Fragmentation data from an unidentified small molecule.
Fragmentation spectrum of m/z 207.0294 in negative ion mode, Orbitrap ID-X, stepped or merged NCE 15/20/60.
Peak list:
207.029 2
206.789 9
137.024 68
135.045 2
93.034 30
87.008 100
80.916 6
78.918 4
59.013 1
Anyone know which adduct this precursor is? [M-H]-. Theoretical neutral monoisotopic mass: 208.0372. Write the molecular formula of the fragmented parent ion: C10H7O5-. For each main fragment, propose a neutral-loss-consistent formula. 137.024 C7H5O3-, 93.034 C6H5O-, 87.008 C3H3O3-. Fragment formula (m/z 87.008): C3H3O3-. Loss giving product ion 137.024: C3H2O2. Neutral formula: C10H8O5. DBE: 7. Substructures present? carboxylic acid, ester, ketone, benzene ring. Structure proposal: CC(=O)C(=O)Oc1ccccc1C(=O)O.
